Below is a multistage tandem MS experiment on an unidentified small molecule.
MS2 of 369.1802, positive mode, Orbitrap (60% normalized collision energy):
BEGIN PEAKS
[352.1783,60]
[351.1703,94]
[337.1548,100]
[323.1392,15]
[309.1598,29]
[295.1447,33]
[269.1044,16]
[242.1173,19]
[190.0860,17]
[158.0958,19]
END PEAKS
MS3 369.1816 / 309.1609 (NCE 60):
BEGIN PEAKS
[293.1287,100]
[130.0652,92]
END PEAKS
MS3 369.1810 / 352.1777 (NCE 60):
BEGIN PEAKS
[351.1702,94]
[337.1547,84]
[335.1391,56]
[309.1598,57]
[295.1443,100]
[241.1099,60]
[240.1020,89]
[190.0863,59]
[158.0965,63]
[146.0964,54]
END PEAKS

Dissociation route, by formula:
C21H25N2O4+, minus C2H4O2 gives C19H21N2O2+
C21H25N2O4+, minus HO gives C21H24N2O3+
Q: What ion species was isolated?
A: [M+H]+
Q: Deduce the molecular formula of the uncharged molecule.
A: C21H24N2O4
Q: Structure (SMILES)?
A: COc1cc2c(cc1OC)N1C(=O)CC34C=CC[N+]5([O-])CCC2C(CC3)C145
